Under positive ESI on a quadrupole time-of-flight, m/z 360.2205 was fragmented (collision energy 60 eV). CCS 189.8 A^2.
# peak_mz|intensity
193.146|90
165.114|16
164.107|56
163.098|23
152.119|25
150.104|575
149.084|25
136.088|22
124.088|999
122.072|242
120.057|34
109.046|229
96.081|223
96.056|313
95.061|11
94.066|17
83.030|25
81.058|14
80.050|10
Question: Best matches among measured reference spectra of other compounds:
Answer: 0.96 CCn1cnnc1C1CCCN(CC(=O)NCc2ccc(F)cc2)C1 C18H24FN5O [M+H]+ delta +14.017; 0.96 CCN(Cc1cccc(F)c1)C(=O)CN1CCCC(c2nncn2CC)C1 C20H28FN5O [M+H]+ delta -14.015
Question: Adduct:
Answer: [M+H]+
Question: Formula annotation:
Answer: C19H26FN5O
Question: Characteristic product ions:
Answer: 109.046 = fluorobenzyl
Question: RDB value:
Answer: 9
Question: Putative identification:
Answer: 2-[3-(4-ethyl-4H-1,2,4-triazol-3-yl)piperidin-1-yl]-N-[(4-fluorophenyl)methyl]-N-methylacetamide
Question: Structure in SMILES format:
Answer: CCn1cnnc1C1CCCN(CC(=O)N(C)Cc2ccc(F)cc2)C1
